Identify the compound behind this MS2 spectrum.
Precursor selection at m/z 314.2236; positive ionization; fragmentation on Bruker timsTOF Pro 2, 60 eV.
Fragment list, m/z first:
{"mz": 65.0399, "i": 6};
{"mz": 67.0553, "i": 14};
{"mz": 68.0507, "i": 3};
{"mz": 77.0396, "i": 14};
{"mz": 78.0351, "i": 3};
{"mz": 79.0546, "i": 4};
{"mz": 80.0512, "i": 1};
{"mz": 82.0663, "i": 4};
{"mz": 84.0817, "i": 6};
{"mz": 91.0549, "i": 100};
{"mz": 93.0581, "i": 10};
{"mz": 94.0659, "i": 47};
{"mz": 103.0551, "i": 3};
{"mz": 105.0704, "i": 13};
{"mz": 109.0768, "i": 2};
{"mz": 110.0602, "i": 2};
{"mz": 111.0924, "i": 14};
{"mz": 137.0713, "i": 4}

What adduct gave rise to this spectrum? [M+H]+. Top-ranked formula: C19H27N3O. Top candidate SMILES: CC(C)C(CNC(=O)N1CCC(C#N)CC1)Cc1ccccc1.
